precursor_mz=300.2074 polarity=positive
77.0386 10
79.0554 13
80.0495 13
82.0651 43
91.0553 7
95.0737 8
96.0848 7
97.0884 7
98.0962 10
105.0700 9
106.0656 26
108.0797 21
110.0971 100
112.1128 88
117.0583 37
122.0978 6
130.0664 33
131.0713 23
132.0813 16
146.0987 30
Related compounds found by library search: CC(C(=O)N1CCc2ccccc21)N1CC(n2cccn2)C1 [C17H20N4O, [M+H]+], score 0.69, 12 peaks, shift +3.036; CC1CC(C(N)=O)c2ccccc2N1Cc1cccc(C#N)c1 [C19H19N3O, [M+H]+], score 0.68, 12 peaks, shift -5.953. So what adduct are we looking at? [M+H]+. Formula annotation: C18H25N3O. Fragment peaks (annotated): 146.0987 C10H12N+; 130.0664 C9H8N+; 117.0583 C8H7N+; 112.1128 C7H14N+; 110.0971 C7H12N+; 108.0797 C7H10N+; 106.0656 C7H8N+; 82.0651 C5H8N+. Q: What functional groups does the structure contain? amide; secondary amine; benzene ring; pyrrolidine. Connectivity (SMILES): CC1Cc2ccccc2N1C(=O)CNC1(C2CCNC2)CC1. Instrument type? Bruker timsTOF Pro 2. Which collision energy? 60 eV. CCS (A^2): 177.7.
